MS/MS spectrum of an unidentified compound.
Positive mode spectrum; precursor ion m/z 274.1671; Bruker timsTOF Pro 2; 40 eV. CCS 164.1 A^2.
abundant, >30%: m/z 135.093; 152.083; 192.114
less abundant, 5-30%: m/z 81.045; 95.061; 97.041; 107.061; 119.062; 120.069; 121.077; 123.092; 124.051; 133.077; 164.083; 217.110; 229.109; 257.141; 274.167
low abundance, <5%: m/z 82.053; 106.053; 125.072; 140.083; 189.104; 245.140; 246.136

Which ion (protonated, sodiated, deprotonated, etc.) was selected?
[M+H]+
State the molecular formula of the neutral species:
C14H19N5O
What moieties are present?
imidazole
Can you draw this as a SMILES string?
c1cn(CC)c(=O)c(NCC2CCc3nccn3C2)n1
What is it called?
1-ethyl-3-[({5H,6H,7H,8H-imidazo[1,2-a]pyridin-6-yl}methyl)amino]-1,2-dihydropyrazin-2-one
